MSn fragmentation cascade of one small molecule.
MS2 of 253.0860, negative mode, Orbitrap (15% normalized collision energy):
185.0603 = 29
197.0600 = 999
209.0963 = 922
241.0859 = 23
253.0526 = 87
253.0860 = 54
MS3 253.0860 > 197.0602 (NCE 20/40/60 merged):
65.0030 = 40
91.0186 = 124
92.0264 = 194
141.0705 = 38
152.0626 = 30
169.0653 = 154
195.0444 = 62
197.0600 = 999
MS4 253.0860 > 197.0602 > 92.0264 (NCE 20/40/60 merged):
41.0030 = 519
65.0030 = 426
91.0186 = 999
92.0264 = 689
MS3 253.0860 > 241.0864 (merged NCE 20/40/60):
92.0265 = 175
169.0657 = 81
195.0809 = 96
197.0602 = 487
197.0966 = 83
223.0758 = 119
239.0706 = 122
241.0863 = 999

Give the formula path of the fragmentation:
C16H13O3- -(C3H4O)-> C13H9O2-
C16H13O3- -(C)-> C15H13O3-
{"adduct": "[M-H]-", "formula": "C16H14O3", "smiles": "CC(C(=O)O)c1cccc(C(=O)c2ccccc2)c1", "name": "Dexketoprofen"}
